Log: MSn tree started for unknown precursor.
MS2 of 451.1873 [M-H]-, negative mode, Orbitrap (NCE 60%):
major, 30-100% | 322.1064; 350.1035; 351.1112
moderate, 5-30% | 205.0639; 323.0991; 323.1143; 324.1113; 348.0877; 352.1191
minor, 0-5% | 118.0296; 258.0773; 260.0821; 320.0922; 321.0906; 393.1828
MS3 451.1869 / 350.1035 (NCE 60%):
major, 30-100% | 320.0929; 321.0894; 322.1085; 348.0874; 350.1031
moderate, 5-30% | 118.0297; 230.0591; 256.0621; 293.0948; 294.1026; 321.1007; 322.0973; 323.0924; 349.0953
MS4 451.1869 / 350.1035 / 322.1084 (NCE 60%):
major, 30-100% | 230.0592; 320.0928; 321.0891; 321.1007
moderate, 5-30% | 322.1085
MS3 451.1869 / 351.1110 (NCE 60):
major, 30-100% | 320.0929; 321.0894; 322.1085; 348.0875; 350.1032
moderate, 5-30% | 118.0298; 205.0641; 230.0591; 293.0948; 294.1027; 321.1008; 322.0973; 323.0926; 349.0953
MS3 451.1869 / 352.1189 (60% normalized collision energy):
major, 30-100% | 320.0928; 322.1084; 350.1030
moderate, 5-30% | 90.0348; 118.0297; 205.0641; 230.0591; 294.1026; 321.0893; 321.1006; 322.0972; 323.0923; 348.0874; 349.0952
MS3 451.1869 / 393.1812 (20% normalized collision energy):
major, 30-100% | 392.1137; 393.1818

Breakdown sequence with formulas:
C26H23N6O2-, minus C5H11NO gives C21H12N5O-, minus CO gives C20H12N5-
C26H23N6O2-, minus C5H10NO gives C21H13N5O-
C26H23N6O2-, minus C5H9NO gives C21H14N5O-
C26H23N6O2-, minus C2H2O2 gives C24H21N6-
{"formula": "C26H24N6O2", "smiles": "CC(C)NC(=O)COc1cccc(-c2nc(Nc3ccc4[nH]ncc4c3)c3ccccc3n2)c1"}
